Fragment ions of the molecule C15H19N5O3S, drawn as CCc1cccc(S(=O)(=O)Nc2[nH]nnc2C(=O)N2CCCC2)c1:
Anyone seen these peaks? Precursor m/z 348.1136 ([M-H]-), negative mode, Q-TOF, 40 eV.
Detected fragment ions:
strong (>30%): 169.0329 [C8H9O2S-]
medium (5-30%): 105.0708 [C8H9-] 121.0654 184.0438 [C8H10NO2S-] 209.0389
weak (<5%): 63.9626 [O2S-]
CCS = 181.1
